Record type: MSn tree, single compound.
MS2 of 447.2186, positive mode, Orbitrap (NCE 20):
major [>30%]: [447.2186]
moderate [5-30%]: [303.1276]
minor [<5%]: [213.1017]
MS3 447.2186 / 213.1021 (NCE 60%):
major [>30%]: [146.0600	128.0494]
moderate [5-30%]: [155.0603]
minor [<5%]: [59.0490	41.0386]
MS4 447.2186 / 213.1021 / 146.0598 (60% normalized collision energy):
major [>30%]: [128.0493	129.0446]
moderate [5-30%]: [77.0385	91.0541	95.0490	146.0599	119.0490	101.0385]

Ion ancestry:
C26H28FN4O2+, minus C13H15FN2O gives C13H13N2O+, minus C4H5N gives C9H8NO+
Adduct: [M+H]+
Which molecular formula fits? C26H27FN4O2
Structure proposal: O=C(c1nccc2ccccc12)N1CCCN(C2CCN(Cc3ccc(F)cc3)C2=O)CC1
Name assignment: 1-[(4-FLUOROPHENYL)METHYL]-3-[4-(ISOQUINOLINE-1-CARBONYL)-1,4-DIAZEPAN-1-YL]PYRROLIDIN-2-ONE
